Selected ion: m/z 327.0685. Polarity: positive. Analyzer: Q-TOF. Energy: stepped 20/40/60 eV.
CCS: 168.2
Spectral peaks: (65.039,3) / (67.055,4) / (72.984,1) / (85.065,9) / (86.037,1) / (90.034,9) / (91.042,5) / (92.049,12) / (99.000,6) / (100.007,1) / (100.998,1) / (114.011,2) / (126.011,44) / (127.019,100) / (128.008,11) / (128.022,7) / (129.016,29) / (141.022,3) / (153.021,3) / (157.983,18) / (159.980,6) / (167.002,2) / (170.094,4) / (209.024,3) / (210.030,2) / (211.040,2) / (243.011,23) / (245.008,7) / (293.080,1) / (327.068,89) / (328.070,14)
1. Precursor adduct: [M+H]+
2. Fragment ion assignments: 243.011 C8H8ClN4OS+; 157.983 C6H5ClNS+; 126.011 C6H5ClN+; 92.049 C6H6N+; 91.042 C6H5N+; 90.034 C6H4N+; 85.065 C5H9O+; 67.055 C5H7+
3. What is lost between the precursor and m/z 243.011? C5H8O
4. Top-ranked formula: C13H15ClN4O2S
5. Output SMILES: O=c1[nH]nc(SCc2ccc(Cl)cn2)n1CC1CCCO1
